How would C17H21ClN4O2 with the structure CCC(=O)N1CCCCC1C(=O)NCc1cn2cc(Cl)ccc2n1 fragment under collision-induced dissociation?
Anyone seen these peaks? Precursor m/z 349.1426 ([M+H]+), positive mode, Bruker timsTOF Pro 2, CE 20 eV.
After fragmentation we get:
strong (>30%): 140.107 [C8H14NO+] 168.102 [C9H14NO2+]
medium (5-30%): 84.082 [C5H10N+] 349.144 [C17H22ClN4O2+]
weak (<5%): 331.133 [C17H20ClN4O+]
Collision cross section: 179.9
